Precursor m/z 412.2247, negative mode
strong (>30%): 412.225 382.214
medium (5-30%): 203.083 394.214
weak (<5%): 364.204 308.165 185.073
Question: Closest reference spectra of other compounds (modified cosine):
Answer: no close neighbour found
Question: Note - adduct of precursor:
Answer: [M-H]-
Question: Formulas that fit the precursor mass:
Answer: C23H31N3O4 (+1.3 ppm), C23H34ClF2NO (+5.5 ppm), C22H34F2NO2P (+5.9 ppm), C17H36ClN3O6 (+6.6 ppm); 67 CHNOPSFCl formulas within 10 ppm
Question: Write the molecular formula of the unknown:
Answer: C23H31N3O4
Question: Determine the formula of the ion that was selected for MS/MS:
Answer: C23H30N3O4-
Question: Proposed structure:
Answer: NC(=O)C(CO)NC(=O)C(Cc1ccccc1)NC(=O)C12CC3CC(CC(C3)C1)C2
Question: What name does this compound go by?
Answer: 2-[(adamantan-1-yl)formamido]-N-[(1S)-1-carbamoyl-2-hydroxyethyl]-3-phenylpropanamide
Question: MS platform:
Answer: Bruker timsTOF Pro 2
Question: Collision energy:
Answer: 20 eV
Question: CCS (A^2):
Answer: 201.6
